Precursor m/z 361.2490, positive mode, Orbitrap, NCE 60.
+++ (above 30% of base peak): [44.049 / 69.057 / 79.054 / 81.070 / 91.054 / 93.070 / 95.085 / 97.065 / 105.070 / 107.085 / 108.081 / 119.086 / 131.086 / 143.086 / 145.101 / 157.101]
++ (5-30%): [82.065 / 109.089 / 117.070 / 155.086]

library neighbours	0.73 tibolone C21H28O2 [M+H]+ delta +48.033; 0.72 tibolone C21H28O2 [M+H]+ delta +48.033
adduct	[M+H]+
formula	C21H32N2O3
precursor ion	C21H33N2O3+
rdbe	7
class	Androstane steroids
smiles	CC12CCC3C(CC(=O)C4CC(=NOCCN)CCC43C)C1CCC2=O
name	Istaroxime
